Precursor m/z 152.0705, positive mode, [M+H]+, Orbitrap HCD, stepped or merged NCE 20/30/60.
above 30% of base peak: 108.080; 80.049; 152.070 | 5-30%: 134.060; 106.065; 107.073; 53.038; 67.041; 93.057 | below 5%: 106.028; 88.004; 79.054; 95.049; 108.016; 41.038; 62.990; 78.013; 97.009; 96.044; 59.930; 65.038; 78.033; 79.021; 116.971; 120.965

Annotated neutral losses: H2O (water) to 134.060; CO2 (carbon dioxide) to 108.080
Predicted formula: C8H9NO2
Predicted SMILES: O=C(O)c1cc2n(c1)CCC2
